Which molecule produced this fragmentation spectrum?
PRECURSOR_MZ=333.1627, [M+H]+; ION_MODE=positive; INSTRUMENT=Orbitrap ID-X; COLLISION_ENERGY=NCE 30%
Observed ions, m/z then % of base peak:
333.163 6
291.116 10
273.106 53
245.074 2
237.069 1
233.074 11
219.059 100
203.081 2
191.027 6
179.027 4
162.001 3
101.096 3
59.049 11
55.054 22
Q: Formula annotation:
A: C18H24N2O2S
Q: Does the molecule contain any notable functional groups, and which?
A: thioether; benzene ring; pyrimidine
Q: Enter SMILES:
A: CC(C)OCCCn1c(SCC2CC2)nc2ccccc2c1=O
